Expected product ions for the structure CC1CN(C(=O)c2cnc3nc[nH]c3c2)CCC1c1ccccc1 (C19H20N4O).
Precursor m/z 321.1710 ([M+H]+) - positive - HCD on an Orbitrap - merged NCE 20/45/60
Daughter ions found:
strong (>30%): 148.050 [C7H6N3O+] 321.171 [C19H21N4O+]
medium (5-30%): 91.054 [C7H7+] 120.055 [C6H6N3+] 136.050 146.035 [C7H4N3O+] 174.128 [C12H16N+] 175.061 [C8H7N4O+]
weak (<5%): 82.065 [C5H8N+] 93.044 119.048 [C6H5N3+] 121.039 215.093 [C11H11N4O+]
